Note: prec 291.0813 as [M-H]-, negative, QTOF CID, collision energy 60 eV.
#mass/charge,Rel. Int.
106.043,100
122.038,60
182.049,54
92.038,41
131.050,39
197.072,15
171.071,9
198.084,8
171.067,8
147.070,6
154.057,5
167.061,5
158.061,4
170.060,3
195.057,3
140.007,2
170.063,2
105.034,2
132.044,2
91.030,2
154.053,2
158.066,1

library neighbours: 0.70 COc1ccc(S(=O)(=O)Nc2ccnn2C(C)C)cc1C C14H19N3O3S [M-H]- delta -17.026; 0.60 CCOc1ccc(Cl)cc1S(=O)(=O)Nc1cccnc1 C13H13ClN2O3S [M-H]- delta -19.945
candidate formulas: C10H19ClF2O5 (-1.1 ppm), C14H16N2O3S (+1.4 ppm), C15H9FN6 (+4.5 ppm), C8H18F2N2O5S (-6.4 ppm), C6H15ClF2N6O3 (+8.1 ppm); 47 CHNOPSFCl formulas within 10 ppm
formula: C14H16N2O3S
precursor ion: C14H15N2O3S-
smiles: O=S(=O)(Nc1ccncc1)c1ccc(OCC)c(C)c1
